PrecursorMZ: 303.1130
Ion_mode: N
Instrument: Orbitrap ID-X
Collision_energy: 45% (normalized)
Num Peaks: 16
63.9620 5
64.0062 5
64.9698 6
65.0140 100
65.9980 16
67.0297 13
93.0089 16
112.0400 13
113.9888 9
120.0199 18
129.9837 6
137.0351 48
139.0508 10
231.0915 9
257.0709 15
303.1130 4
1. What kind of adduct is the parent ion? [M-H]-
2. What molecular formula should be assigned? C11H20N4O4S
3. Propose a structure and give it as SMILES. CCOC(=O)c1cn[nH]c1S(=O)(=O)NCCN(C)CC
